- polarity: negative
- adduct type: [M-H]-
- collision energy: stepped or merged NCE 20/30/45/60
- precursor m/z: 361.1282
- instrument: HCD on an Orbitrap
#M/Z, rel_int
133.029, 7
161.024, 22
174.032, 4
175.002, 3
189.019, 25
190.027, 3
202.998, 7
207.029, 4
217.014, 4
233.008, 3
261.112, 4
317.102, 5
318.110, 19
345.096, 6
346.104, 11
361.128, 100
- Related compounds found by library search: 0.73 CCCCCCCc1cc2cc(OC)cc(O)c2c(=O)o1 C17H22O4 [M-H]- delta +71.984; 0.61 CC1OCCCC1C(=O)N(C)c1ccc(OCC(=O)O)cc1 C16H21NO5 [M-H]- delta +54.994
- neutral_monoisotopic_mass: 362.1366
- Formula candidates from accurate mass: C11H26N2O9S (-1.2 ppm), C19H22O7 (-3.0 ppm), C13H27ClO9 (+3.1 ppm), C14H19N8O2P (-3.8 ppm), C14H26Cl2F2N2O2 (+4.2 ppm); 51 CHNOPSFCl formulas within 5 ppm
- Formula: C19H22O7
- Molecule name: CU-CPT22
- SMILES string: CCCCCCOC(=O)c1cc(=O)c(O)c2c(O)c(O)c(OC)cc2c1
